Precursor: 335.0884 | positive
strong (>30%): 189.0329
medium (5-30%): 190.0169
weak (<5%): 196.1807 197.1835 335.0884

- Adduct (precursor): [M+H]+
- neutral_monoisotopic_mass: 334.0799
- Formulas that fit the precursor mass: C9H20Cl2N4O5 (+0.1 ppm), C14H20FO4PS (+2.2 ppm), C13H16F2N2O4S (+3.7 ppm); 48 CHNOPSFCl formulas within 5 ppm
- State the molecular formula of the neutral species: C13H16F2N2O4S
- Which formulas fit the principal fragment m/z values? 189.0329 C6H9N2O3S+
- Please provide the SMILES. COc1ccc(S(=O)(=O)NC(=O)C2CCC(F)(F)CC2)cn1
- Instrument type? Orbitrap ID-X
- Energy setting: 30% (normalized)
